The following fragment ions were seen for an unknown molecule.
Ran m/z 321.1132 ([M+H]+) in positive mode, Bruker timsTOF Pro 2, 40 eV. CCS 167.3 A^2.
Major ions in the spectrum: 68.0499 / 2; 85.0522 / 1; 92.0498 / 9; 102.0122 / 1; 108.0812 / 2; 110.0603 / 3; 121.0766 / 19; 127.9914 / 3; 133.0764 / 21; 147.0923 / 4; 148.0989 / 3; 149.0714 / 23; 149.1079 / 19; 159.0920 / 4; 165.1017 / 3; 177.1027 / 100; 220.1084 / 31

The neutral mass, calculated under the [M+H]+ assumption, is 321.1132 - 1.0073 = 320.1059 Da.
Elemental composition C13H16N6O2S (+1.2 ppm, RDBE 9), picked from 63 formulas within 10 ppm.
Consistent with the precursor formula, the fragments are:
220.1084 C11H14N3O2+, loss of C2H3N3S
177.1027 C10H13N2O+, loss of C3H4N4OS
159.0920 C10H11N2+, loss of C3H6N4O2S
149.1079 C9H13N2+, loss of C4H4N4O2S
149.0714 C8H9N2O+, loss of C5H8N4OS
147.0923 C9H11N2+, loss of C4H6N4O2S
133.0764 C8H9N2+, loss of C5H8N4O2S
121.0766 C7H9N2+, loss of C6H8N4O2S
92.0498 C6H6N+, loss of C7H11N5O2S
So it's O=C(NCc1cccnc1N1CCOCC1)Nc1nncs1, which fits C13H16N6O2S.
